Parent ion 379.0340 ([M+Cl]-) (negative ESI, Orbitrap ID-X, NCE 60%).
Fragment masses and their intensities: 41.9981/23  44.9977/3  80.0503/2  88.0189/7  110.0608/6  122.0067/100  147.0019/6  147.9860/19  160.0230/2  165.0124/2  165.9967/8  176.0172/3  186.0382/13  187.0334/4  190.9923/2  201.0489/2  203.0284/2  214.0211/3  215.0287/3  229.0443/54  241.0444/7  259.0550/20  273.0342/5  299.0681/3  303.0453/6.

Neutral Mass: 344.0642
Precursor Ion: C14H14ClF2N2O4S-
Fragments: 303.0453 C14H11N2O4S-, 259.0550 C13H11N2O2S-, 241.0444 C13H9N2OS-, 229.0443 C12H9N2OS-, 165.9967 C7H4NO2S-, 147.9860 C7H2NOS-, 122.0067 C6H4NS-, 41.9981 CNO-
Diagnostic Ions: 41.9981 = cyanate
Formula: C14H14F2N2O4S
Rdbe: 8
Groups: carboxylic acid; amide; thiophene
Smiles: O=C(NC1CCOCCC1(F)F)c1cc2sc(C(=O)O)cc2[nH]1
